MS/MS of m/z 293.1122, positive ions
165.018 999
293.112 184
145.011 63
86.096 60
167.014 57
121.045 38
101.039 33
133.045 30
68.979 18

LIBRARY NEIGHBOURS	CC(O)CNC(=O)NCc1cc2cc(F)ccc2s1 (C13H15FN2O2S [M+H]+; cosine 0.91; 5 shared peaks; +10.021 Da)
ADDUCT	[M+H]+
FORMULA	C15H17FN2OS
SMILES	CC(NC(=O)NCc1cc2cc(F)ccc2s1)C1CC1
NAME	3-(1-cyclopropylethyl)-1-[(5-fluoro-1-benzothiophen-2-yl)methyl]urea
INSTRUMENT	Bruker timsTOF Pro 2
COLLISION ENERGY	stepped 20/40/60 eV
CCS	166.8
